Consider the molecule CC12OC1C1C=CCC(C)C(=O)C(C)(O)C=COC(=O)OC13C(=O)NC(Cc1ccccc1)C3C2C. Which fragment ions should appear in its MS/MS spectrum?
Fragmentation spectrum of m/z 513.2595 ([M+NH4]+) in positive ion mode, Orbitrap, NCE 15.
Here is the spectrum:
# intense (over 30%)
434.233 [C27H32NO4+], 416.223 [C27H30NO3+], 240.139
# moderate (5 to 30%)
478.223 [C28H32NO6+], 460.213 [C28H30NO5+], 398.213, 388.228, 336.197, 308.165, 290.155, 258.149, 159.081
